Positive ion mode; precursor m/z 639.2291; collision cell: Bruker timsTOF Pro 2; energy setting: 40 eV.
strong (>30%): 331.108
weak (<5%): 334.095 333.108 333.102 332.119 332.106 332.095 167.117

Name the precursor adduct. [2M+Na]+. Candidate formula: C15H20N2O3S. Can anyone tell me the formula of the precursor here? C30H40N4NaO6S2+. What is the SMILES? Cc1noc(C)c1CN(C)CCS(=O)(=O)c1ccccc1. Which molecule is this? [2-(benzenesulfonyl)ethyl][(3,5-dimethyl-1,2-oxazol-4-yl)methyl]methylamine.
